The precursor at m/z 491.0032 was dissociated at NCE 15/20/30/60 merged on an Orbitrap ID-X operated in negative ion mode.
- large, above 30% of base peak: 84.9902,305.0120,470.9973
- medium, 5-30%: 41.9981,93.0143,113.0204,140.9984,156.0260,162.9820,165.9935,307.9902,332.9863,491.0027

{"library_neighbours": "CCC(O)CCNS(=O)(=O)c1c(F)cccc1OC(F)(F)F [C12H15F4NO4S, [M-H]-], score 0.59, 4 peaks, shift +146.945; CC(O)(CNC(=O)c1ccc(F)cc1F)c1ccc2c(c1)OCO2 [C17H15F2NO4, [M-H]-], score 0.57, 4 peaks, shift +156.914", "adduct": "[M-H]-", "formula": "C17H9ClF8N2O4", "precursor_ion": "C17H8ClF8N2O4-", "fragments": "470.9973 C17H7ClF7N2O4-, 305.0120 C9H7ClF5N2O2-, 162.9820 C3F5O2-, 113.0204 C6H3F2-, 93.0143 C6H2F-, 84.9902 CF3O-, 41.9981 CNO-", "class": "Benzenoids > Phenol ethers", "smiles": "O=C(NC(=O)c1c(F)cccc1F)Nc1ccc(OC(F)(F)C(F)OC(F)(F)F)c(Cl)c1", "name": "Novaluron"}
